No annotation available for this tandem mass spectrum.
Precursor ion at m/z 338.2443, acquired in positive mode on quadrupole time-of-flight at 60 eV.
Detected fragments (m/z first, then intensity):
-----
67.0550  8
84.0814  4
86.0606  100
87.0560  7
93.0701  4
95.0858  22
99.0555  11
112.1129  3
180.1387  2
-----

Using [M+H]+, the arithmetic 338.2443 - 1.0073 gives 337.2370 Da for M.
Considering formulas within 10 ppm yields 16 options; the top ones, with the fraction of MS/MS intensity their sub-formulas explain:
C11H31N9OS -0.6 ppm, 96%
C18H31N3O3 +1.4 ppm, 100%
C12H32N7O2P +4.5 ppm, 96%
C14H27N9O +9.4 ppm, 100%
Fragment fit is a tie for C18H31N3O3 and C14H27N9O. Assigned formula C18H31N3O3 (+1.4 ppm, RDBE 5).
Product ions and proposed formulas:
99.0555 C4H7N2O+, loss of C14H25NO2
95.0858 C7H11+, loss of C11H21N3O3
93.0701 C7H9+, loss of C11H23N3O3
87.0560 C3H7N2O+, loss of C15H25NO2
86.0606 C4H8NO+, loss of C14H24N2O2
84.0814 C5H10N+, loss of C13H22N2O3
67.0550 C5H7+, loss of C13H25N3O3
The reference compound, COC1CCCC1NC(=O)N1CCN(C(C)=O)C2(CCCCC2)C1, has the formula C18H31N3O3.
